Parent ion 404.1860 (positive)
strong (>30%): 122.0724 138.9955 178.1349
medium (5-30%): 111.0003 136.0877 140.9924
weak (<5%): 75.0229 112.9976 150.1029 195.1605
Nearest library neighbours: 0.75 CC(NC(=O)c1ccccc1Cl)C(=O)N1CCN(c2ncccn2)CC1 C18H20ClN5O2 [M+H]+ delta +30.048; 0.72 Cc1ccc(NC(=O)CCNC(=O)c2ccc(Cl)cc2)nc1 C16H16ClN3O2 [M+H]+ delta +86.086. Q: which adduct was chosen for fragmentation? [M+H]+. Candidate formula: C20H26ClN5O2. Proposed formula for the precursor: C20H27ClN5O2+. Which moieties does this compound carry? amide; benzene ring; aryl chloride. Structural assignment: O=C(NCCC(=O)NCCCc1nnc2n1CCCCC2)c1ccc(Cl)cc1. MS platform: Bruker timsTOF Pro 2. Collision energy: 60 eV. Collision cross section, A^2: 197.6.
